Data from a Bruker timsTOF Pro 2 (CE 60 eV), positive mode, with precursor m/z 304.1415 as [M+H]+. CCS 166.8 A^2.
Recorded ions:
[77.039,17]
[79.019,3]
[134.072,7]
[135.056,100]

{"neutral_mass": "303.1331", "formula": "C14H17N5O3", "rdbe": "9", "smiles": "O(c1cn[nH]c1)C1COCC1NC(=O)c1cc2n(n1)CCC2"}
